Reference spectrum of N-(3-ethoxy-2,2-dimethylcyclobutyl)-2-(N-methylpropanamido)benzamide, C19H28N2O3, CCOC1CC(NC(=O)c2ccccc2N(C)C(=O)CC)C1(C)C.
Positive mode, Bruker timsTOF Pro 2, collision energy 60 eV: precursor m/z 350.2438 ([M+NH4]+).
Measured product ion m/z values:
mz,intensity
67.042,32
67.054,46
80.049,54
82.065,999
83.049,128
99.080,32
109.076,56
126.092,106
